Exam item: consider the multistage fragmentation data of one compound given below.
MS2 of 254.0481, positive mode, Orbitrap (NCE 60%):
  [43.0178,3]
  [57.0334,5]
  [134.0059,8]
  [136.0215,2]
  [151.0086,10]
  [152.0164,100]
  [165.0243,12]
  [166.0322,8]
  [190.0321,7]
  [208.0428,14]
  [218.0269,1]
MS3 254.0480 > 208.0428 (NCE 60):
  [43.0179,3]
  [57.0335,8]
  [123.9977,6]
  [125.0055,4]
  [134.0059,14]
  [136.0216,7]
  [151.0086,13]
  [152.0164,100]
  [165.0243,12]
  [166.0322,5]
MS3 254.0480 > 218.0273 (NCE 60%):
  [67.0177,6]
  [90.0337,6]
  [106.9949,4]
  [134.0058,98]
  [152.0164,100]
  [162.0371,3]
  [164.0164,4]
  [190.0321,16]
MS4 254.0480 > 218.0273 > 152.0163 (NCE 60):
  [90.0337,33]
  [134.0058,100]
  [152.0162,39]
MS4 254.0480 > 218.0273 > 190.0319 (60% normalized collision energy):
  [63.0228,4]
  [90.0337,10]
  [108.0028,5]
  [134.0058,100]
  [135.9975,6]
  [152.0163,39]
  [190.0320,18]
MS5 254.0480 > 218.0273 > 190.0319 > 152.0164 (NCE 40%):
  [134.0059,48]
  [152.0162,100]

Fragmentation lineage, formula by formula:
C11H12NO4S+ -(CH2O2)-> C10H10NO2S+
C11H12NO4S+ -(H4O2)-> C11H8NO2S+ -(C4H2O)-> C7H6NOS+
C11H12NO4S+ -(H4O2)-> C11H8NO2S+ -(CO)-> C10H8NOS+ -(C3H2)-> C7H6NOS+
{"adduct": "[M+H]+", "formula": "C11H11NO4S", "smiles": "CC(O)(Cn1ccc2sccc2c1=O)C(=O)O"}
